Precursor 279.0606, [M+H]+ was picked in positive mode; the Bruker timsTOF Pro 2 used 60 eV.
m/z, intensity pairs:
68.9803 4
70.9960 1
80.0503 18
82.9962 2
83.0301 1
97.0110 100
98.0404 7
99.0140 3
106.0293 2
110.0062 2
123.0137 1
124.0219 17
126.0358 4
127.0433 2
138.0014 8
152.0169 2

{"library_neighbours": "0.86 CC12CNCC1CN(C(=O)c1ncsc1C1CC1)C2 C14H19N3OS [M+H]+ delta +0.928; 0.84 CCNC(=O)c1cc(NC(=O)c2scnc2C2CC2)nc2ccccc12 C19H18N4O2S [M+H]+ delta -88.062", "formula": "C13H11FN2O2S", "rdbe": "9", "groups": "amide; phenol; benzene ring; thiazole; aryl fluoride", "smiles": "s1cnc(C2CC2)c1C(=O)Nc1ccc(O)cc1F"}
